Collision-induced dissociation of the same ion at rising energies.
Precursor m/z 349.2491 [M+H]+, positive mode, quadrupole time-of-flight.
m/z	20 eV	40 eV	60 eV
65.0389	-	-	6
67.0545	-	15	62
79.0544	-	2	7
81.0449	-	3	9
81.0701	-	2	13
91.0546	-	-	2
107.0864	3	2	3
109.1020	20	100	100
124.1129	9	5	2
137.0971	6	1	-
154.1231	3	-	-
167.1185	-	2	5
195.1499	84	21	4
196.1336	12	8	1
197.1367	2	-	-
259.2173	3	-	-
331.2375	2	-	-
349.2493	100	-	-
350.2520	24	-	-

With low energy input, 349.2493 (C20H33N2O3+) is the prominent product ion; with high energy input, 109.1020 (C8H13+) is.
Fragments: 196.1336 C11H18NO2+; 195.1499 C11H19N2O+; 109.1020 C8H13+; 81.0701 C6H9+; 67.0545 C5H7+
Formula: C20H32N2O3
Smiles: COCC(=O)N1CC2(CCC2)CC1CNC(=O)C12CCCC1CCC2
